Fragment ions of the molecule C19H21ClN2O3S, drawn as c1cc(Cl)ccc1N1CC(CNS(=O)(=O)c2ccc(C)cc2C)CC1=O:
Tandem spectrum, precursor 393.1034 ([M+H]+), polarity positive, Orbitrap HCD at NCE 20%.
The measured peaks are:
|| mz || Relative intensity || ion ||
|| 105.070 || 8 || C8H9+ ||
|| 123.080 || 17 ||  ||
|| 133.076 || 17 ||  ||
|| 140.026 || 3 || C7H7ClN+ ||
|| 141.034 || 14 || C10H5O+ ||
|| 169.032 || 69 || C8H9O2S+ ||
|| 224.071 || 47 ||  ||
|| 393.102 || 100 || C19H22ClN2O3S+ ||
